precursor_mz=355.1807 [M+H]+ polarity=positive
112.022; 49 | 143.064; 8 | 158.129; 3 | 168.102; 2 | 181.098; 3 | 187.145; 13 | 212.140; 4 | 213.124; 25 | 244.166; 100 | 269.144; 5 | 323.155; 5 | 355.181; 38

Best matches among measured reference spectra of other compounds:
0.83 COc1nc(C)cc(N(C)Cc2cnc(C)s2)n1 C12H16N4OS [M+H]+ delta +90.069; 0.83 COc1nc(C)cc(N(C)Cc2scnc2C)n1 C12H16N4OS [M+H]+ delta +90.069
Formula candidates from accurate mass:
C24H22N2O (+0.6 ppm), C16H26N4O3S (+2.4 ppm), C14H28F2N4S2 (+3.0 ppm), C11H27ClN8OS (+4.8 ppm), C13H28ClFN6S (-9.7 ppm); 49 CHNOPSFCl formulas within 10 ppm
Chemical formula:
C16H26N4O3S
Which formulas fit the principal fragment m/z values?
244.166 C11H22N3O3+; 213.124 C10H17N2O3+; 187.145 C9H19N2O2+; 143.064 C6H11N2S+; 112.022 C5H6NS+
Connectivity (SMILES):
COCCC(=O)N1CCC(NC(=O)N(C)Cc2cnc(C)s2)CC1
Q: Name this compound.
1-[1-(3-methoxypropanoyl)piperidin-4-yl]-3-methyl-3-[(2-methyl-1,3-thiazol-5-yl)methyl]urea
Instrument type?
Bruker timsTOF Pro 2
Energy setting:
20 eV
Collision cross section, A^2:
173.2
